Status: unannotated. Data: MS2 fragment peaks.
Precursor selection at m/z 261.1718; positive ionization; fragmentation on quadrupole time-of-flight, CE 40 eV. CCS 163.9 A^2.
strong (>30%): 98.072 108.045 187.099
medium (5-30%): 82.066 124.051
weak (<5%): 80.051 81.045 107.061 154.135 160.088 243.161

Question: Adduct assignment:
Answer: [M+H]+
Question: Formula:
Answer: C14H20N4O
Question: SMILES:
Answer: CCC(C)n1nc(NC(=O)c2cc[nH]c2C)cc1C
